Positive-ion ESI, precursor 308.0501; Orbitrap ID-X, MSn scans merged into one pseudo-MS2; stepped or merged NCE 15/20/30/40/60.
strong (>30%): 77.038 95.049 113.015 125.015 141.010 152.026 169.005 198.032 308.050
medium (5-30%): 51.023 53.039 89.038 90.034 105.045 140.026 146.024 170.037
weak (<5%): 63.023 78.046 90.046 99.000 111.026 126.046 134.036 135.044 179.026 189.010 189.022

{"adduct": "[M+H]+", "neutral_mass": "307.0434", "fragments": "198.032 C9H9ClNO2+; 169.005 C8H6ClO2+; 152.026 C8H7ClN+; 141.010 C7H6ClO+; 113.015 C6H6Cl+", "diagnostic_ions": "125.015 = chlorobenzyl, 77.038 = phenyl", "formula": "C15H14ClNO2S", "rdbe": "9", "groups": "carboxylic acid, tertiary amine, benzene ring, thiophene, aryl chloride", "smiles": "O=C(O)C(c1ccccc1Cl)N1CCc2sccc2C1", "name": "clopidogrel carboxylic acid"}
